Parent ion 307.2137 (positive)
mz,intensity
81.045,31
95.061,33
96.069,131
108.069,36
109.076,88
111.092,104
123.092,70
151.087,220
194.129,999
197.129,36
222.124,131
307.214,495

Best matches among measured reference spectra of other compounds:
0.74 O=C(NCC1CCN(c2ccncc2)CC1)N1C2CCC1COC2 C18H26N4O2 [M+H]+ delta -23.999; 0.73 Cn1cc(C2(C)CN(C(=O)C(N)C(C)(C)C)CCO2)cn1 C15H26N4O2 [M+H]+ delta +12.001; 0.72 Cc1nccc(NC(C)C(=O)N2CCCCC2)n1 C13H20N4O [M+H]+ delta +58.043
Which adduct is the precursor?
[M+H]+
Give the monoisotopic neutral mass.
306.2056
Chemical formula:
C16H26N4O2
What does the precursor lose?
C5H11N (piperidine) to 222.124
Elucidated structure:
c1(C(C)C)nccn1CC(=O)NC(C)C(=O)N1CCCCC1
Compound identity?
N-[1-oxo-1-(piperidin-1-yl)propan-2-yl]-2-[2-(propan-2-yl)-1H-imidazol-1-yl]acetamide
MS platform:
Bruker timsTOF Pro 2
CE:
20/40/60 eV combined
Collision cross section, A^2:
179.2
